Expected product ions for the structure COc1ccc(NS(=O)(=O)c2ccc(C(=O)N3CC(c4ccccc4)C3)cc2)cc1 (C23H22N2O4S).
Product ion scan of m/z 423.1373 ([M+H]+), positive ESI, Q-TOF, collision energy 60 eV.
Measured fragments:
Major [>30%]	91.0546 122.0607 104.0262 108.0449 155.0738
Moderate [5-30%]	117.0705 167.0753 95.0494
